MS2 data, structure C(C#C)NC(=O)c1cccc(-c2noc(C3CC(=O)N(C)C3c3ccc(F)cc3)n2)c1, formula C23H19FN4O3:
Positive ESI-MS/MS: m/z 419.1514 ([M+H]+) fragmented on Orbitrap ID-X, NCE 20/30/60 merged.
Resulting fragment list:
Ion m/z | RelativeIntensity | assignment
55.0177 | 7.7 | C3H3O+
58.0285 | 11.1 | C2H4NO+
83.0601 | 5.4 | 
109.0446 | 4.9 | C7H6F+
115.0540 | 14.9 | C9H7+
123.0239 | 10.5 | 
133.0446 | 100.0 | C9H6F+
135.0601 | 62.3 | C9H8F+
136.0555 | 6.6 | C8H7FN+
137.0705 | 9.1 | 
138.0712 | 22.9 | C8H9FN+
145.0395 | 20.5 | C8H5N2O+
161.0395 | 21.4 | C10H6FO+
171.0551 | 6.6 | C10H7N2O+
192.0817 | 8.7 | C11H11FNO+
195.1123 | 8.0 | 
200.0812 | 4.9 | C11H10N3O+
218.0612 | 10.1 | 
220.0767 | 8.1 | 
382.1197 | 65.9 | C23H16N3O3+
